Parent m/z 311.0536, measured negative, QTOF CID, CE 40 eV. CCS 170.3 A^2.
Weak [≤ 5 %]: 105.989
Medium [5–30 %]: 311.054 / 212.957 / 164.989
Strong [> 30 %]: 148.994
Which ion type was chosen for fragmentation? [M-H]-
Give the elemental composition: C13H16N2O3S2
Assign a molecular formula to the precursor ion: C13H15N2O3S2-
Total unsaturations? 7
Substructures: sulfonamide; benzene ring; pyrrolidine; thiazole
Report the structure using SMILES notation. CC1(C)CCCN1S(=O)(=O)c1ccc2[nH]c(=O)sc2c1
